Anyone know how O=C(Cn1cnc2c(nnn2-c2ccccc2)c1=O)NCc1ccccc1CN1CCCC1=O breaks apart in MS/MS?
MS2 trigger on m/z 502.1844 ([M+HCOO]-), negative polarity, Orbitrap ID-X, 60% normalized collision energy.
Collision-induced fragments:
Product m/z  Rel. Int.    ion
122.0358     1.00
98.0357      0.98
184.0518     0.92
141.0458     0.90         C9H5N2-
65.0141      0.54
64.0063      0.50
107.0123     0.41
117.0457     0.31
183.0439     0.30
41.9981      0.30         CNO-
79.0298      0.23
84.0451      0.21         C4H6NO-
196.0518     0.19
116.0503     0.14         C8H6N-
170.0726     0.14
65.9981      0.13
155.0489     0.13
199.0630     0.12
212.0583     0.09         C10H6N5O-
158.0723     0.08
